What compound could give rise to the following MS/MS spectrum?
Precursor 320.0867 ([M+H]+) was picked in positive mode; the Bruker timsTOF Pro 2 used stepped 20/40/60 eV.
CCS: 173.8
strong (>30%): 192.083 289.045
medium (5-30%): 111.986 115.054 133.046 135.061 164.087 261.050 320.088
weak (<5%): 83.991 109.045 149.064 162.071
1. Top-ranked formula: C15H14FN3O2S
2. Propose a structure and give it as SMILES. CN1C(=O)CC(NC(=O)c2cscn2)C1c1ccc(F)cc1
